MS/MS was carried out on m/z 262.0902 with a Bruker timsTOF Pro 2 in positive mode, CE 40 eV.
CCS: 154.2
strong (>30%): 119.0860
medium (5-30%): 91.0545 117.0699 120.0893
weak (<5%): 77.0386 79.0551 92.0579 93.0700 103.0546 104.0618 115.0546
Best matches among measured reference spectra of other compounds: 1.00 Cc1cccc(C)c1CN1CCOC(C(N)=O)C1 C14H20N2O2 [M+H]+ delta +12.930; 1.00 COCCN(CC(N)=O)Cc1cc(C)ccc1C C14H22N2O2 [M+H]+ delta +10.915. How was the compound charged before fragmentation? [M+H]+. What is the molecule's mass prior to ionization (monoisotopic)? 261.0823. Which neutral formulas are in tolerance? C12H9F2N5 (+1.2 ppm), C14H15NO2S (+2.2 ppm), C9H15F4NOS (+7.2 ppm); 20 CHNOPSFCl formulas within 10 ppm. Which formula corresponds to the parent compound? C14H15NO2S. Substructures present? sulfone; benzene ring; pyridine. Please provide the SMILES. Cc1cc(C)cc(CS(=O)(=O)c2ccccn2)c1. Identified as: 2-[(3,5-dimethylphenyl)methanesulfonyl]pyridine.
